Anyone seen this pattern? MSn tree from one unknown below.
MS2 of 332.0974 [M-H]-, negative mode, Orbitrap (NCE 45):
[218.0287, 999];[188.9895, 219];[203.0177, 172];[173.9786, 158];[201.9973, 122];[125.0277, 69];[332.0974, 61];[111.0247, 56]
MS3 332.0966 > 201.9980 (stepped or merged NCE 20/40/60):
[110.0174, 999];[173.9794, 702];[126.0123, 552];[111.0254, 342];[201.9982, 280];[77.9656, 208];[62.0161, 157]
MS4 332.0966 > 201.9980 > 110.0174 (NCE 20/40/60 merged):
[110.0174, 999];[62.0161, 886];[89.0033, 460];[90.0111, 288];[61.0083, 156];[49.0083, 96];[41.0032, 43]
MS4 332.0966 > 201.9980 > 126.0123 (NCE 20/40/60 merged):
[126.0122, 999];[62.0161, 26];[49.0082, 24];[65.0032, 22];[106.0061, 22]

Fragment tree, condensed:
C14H19FNO5S- -(C7H14O2)-> C7H5FNO3S- -(CH2NO2S)-> C6H3FO-
Formula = C14H20FNO5S
Smiles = CCOc1ccc(S(=O)(=O)NCC2(O)CCOCC2)cc1F
